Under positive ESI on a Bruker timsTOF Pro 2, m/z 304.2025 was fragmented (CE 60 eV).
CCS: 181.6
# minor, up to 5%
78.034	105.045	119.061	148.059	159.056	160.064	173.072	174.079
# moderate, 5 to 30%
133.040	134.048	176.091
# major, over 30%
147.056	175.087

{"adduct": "[M+H]+", "formula": "C17H25N3O2", "smiles": "CCC1(C)CN(C(=O)Nc2cnc3c(c2)CCCC3)CCO1"}
